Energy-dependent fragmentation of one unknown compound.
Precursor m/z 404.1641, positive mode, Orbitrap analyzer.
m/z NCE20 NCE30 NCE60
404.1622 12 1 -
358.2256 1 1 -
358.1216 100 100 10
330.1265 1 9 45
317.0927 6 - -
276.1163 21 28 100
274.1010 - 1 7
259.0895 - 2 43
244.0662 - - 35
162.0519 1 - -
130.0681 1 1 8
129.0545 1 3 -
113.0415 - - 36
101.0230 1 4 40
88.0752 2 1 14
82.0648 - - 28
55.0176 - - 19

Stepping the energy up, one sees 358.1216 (C18H20N3O3S+) lose its lead to 276.1163 (C14H18N3OS+).
adduct	[M+H]+
fragments	358.1216 C18H20N3O3S+, 330.1265 C17H20N3O2S+, 276.1163 C14H18N3OS+, 259.0895 C14H15N2OS+, 244.0662 C13H12N2OS+, 101.0230 C4H5O3+, 82.0648 C5H8N+, 55.0176 C3H3O+
formula	C20H25N3O4S
smiles	CCOC(=O)CCC(=O)N1CCC(c2nnc(-c3ccccc3OC)s2)CC1
